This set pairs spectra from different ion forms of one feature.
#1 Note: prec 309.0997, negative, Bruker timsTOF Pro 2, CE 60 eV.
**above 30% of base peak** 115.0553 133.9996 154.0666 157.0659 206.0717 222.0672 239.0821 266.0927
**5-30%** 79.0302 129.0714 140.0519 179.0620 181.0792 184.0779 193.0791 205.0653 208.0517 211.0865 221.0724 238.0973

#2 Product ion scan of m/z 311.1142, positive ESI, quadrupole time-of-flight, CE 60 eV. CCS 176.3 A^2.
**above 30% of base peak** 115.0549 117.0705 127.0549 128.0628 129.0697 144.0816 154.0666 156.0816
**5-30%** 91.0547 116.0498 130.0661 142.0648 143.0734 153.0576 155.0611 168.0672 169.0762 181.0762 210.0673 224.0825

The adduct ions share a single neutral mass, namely 310.1070 from 309.0997 as [M-H]-, 310.1069 from 311.1142 as [M+H]+.
Which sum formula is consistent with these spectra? C16H14N4O3. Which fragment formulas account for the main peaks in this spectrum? from the [M+H]+ precursor, 117.0705 C9H9+, 115.0549 C9H7+, 91.0547 C7H7+. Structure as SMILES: C(=Cc1nc2c(=O)[nH]c(=O)n(C)c2nc1O)c1ccccc1C.
